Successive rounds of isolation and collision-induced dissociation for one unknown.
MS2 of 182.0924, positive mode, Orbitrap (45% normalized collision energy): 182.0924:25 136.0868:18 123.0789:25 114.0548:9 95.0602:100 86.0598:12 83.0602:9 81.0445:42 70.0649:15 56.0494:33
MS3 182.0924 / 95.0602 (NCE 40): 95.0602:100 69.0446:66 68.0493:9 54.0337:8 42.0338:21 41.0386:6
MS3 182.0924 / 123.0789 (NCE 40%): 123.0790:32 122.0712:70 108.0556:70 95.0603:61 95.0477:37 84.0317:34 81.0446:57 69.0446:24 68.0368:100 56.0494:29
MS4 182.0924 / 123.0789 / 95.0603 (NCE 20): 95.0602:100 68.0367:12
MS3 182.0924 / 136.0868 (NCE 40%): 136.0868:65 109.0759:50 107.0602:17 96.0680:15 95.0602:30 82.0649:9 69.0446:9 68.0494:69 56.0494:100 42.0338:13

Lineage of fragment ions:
C8H12N3O2+, minus C3H5NO2 gives C5H7N2+
C8H12N3O2+, minus C2H3O2 gives C6H9N3+, minus CH2N gives C5H7N2+
C8H12N3O2+, minus CH2O2 gives C7H10N3+
Ion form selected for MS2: [M+H]+
Based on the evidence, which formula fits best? C8H11N3O2
Annotation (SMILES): O=C(O)CN1CCn2ccnc2C1
